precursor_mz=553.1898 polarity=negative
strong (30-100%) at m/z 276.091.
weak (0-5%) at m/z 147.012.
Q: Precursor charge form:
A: [2M-H]-
Q: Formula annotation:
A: C11H19NO5S
Q: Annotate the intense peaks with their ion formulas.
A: 276.091 C11H18NO5S-; 147.012 C5H7O3S-
Q: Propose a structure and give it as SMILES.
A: CC(C)S(=O)(=O)CC(=O)NC1(C(=O)O)CCCC1
Q: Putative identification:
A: 1-[2-(propane-2-sulfonyl)acetamido]cyclopentane-1-carboxylic acid
Q: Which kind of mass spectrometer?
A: Bruker timsTOF Pro 2
Q: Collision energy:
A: 20 eV
Q: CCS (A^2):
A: 223.9
